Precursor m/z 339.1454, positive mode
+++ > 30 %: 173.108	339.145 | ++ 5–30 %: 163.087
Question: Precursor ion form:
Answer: [M+H]+
Question: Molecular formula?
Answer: C18H18N4O3
Question: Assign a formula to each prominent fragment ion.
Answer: 173.108 C11H13N2+; 163.087 C9H11N2O+
Question: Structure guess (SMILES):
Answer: CC(C)C(NC(=O)c1ccc(C(=O)O)cn1)c1nc2ccccc2[nH]1
Question: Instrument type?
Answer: Orbitrap ID-X
Question: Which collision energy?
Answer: 20% (normalized)
